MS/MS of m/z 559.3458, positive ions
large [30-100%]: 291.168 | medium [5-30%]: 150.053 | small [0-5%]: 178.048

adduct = [2M+Na]+
formula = C14H24N2O3
fragments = 291.168 C14H24N2NaO3+; 150.053 C6H9NNaO2+
smiles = CN(C(=O)CN1CCC(C(=O)O)C1)C1CCCCC1
instrument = Bruker timsTOF Pro 2
collision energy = 60 eV
ccs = 232.1
